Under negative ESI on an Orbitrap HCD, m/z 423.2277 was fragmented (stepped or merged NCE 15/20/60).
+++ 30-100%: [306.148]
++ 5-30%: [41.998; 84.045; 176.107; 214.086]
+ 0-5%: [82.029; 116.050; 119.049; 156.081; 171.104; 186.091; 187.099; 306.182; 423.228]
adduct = [M-H]-
candidate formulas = C25H32N2O4 (-2.9 ppm), C22H42Cl2OS (+3.9 ppm), C18H32N8O2S (-4.5 ppm), C21H36N4OS2 (+4.5 ppm); 42 CHNOPSFCl formulas within 5 ppm
formula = C25H32N2O4
precursor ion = C25H31N2O4-
fragments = 306.148 C20H20NO2-; 214.086 C13H12NO2-; 176.107 C11H14NO-; 84.045 C4H6NO-; 41.998 CNO-
diagnostic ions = 41.998 = cyanate
smiles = COC(=O)CCCNC(=O)C(Cc1ccccc1)NC(=O)c1ccc(C(C)(C)C)cc1
